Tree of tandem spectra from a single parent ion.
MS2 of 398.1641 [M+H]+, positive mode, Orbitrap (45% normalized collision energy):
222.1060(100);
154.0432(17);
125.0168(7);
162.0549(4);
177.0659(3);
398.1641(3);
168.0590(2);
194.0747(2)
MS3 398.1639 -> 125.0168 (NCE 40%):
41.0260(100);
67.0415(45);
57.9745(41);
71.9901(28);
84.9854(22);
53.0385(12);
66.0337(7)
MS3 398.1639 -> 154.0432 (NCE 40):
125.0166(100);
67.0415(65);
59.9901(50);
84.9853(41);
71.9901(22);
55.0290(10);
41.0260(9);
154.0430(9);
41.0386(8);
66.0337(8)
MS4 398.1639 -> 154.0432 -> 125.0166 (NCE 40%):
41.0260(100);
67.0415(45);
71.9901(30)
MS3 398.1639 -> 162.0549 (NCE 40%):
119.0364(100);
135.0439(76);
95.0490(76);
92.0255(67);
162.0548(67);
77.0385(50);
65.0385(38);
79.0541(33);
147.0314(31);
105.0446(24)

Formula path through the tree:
C20H24N5O2S+ -(C15H19N3O2)-> C5H5N2S+
C20H24N5O2S+ -(C14H16N2O2)-> C6H8N3S+ -(CH3N)-> C5H5N2S+
Elemental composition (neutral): C20H23N5O2S. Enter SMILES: COc1ccc2c(=O)n(CC3CCN(c4nnc(C5CC5)s4)CC3)cnc2c1.
